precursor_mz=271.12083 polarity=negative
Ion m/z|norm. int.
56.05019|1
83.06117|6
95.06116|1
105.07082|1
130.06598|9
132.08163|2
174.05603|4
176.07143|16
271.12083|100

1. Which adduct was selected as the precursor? [M-H]-
2. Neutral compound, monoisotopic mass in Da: 272.1273
3. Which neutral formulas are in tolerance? C8H22Cl2N6 (-0.7 ppm), C14H16N4O2 (+2.9 ppm), C12H21N2O3P (-3.2 ppm), C10H21FO7 (+3.6 ppm); 9 CHNOPSFCl formulas within 5 ppm
4. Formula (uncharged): C14H16N4O2
5. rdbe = 9
6. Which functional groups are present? carboxylic acid; tertiary amine; benzene ring
7. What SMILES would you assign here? Cn1cc(CN2Cc3ccccc3CC2C(=O)O)nn1
8. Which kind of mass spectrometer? Orbitrap ID-X
9. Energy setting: stepped or merged NCE 20/30/60
